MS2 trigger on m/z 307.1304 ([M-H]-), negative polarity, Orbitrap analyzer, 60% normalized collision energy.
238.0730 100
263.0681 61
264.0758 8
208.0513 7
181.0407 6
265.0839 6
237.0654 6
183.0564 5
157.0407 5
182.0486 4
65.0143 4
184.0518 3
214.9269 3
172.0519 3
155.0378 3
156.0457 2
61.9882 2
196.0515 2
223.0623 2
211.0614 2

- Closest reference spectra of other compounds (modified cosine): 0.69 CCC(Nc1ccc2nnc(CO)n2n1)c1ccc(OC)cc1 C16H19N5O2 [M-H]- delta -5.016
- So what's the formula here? C16H16N6O
- Losses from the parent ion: C3H6 (propene) to 265.0839
- What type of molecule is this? Hydroxyindoles
- Structure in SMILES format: n1c(-c2cc3cc(O)ccc3[nH]2)c2c(N)ncnc2n1C(C)C
